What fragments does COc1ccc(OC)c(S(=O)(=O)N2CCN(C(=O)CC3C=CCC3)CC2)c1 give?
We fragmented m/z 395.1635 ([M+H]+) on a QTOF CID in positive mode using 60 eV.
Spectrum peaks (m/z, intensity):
67.0548 57 C5H7+
77.0389 38 C6H5+
79.0547 17 C6H7+
81.0705 21 C6H9+
85.0764 100 C4H9N2+
92.0259 17 C6H4O+
94.0411 10 C6H6O+
107.0497 26 C7H7O+
109.0654 21 C7H9O+
125.0596 8 C7H9O2+
138.0675 8 C8H10O2+
